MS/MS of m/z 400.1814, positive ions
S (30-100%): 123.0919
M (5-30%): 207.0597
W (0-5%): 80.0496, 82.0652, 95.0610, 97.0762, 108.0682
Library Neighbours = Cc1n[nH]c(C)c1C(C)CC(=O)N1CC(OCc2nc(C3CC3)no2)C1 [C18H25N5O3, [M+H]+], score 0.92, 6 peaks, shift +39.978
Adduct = [M+H]+
Formula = C20H25N5O2S
Smiles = Cc1nn(C)cc1C(C)NC(=O)CCn1cnc2sc3c(c2c1=O)CCCC3
Instrument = Bruker timsTOF Pro 2
Collision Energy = 60 eV
Ccs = 184.4
